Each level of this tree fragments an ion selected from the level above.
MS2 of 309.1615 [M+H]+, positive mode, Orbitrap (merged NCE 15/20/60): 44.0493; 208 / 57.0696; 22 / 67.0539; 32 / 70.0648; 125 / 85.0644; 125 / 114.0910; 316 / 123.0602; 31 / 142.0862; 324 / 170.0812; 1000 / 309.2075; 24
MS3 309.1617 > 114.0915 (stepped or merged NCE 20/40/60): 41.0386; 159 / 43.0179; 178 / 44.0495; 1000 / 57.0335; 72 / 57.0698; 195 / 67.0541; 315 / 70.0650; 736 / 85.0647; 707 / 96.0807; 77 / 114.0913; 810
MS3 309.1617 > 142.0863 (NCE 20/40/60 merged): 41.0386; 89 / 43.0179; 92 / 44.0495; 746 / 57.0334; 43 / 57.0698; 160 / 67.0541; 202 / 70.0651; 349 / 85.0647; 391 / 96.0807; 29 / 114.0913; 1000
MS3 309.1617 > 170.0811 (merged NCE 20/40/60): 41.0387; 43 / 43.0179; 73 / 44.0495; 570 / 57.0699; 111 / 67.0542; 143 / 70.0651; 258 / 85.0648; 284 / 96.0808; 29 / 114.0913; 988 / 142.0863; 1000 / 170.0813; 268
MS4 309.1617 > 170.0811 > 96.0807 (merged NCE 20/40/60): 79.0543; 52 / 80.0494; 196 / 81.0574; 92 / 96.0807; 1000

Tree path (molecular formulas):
C16H22FN2O3+ -(C10H10FNO2)-> C6H12NO+
C16H22FN2O3+ -(C9H10FNO)-> C7H12NO2+
C16H22FN2O3+ -(C8H10FN)-> C8H12NO3+ -(C2H2O3)-> C6H10N+
Chemical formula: C16H21FN2O3. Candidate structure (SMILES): Cc1ccc(CNC(=O)CN2CCCCC(O)C2=O)cc1F.
